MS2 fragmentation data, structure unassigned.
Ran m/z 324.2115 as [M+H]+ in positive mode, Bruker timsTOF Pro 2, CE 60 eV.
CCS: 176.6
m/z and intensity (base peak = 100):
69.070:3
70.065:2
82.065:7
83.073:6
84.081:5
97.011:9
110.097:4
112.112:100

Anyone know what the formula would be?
C17H29N3OS
Proposed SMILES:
CC(CNC(=O)N(C)CC1CCN(C)CC1)Cc1cccs1
